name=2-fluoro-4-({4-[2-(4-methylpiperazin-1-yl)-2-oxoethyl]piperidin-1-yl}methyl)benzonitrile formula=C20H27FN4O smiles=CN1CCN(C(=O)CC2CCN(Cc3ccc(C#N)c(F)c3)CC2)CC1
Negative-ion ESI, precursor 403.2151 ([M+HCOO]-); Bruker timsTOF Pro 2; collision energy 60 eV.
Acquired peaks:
DOMINANT: 81.0342 [C5H5O-]. INTERMEDIATE: 212.1190 / 94.0399 / 173.1083 [C11H13N2-]. MINOR: 94.0431 / 173.1129 / 65.0157.
